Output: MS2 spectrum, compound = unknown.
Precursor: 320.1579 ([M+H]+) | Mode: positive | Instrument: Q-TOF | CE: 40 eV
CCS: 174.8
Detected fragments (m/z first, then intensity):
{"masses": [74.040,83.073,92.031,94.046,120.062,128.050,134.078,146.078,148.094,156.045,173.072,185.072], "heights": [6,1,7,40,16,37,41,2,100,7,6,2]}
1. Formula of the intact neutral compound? C17H19F2N3O
2. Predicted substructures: amide; tertiary amine; benzene ring; pyridine; pyrrolidine
3. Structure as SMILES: O=C(NCC1CCCN1CC(F)F)c1ccc2ccccc2n1
4. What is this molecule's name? N-{[1-(2,2-difluoroethyl)pyrrolidin-2-yl]methyl}quinoline-2-carboxamide
